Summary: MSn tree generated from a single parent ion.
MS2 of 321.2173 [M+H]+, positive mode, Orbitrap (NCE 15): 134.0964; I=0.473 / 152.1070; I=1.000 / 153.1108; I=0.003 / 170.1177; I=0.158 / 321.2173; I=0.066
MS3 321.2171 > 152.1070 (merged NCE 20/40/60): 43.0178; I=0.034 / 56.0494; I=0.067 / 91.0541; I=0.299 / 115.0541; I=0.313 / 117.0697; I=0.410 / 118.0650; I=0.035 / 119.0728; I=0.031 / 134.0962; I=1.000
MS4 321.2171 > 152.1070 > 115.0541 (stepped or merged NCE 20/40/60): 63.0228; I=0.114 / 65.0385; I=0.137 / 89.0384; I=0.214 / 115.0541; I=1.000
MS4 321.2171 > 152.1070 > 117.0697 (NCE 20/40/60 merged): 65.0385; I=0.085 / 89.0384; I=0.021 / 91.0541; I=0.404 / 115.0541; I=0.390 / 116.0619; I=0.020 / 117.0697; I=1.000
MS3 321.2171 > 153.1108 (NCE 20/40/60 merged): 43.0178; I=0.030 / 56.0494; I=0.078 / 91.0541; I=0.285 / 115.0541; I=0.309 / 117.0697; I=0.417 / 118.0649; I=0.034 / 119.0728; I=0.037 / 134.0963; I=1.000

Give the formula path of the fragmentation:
C18H29N2O3+ -(C9H15NO2)-> C9H14NO+ -(H7NO)-> C9H7+
C18H29N2O3+ -(C9H15NO2)-> C9H14NO+ -(H5NO)-> C9H9+
{"formula": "C18H28N2O3", "name": "Dap-NE", "smiles": "c1cccc(C(O)C(C)NC(=O)C(C)C(OC)C2CCCN2)c1"}
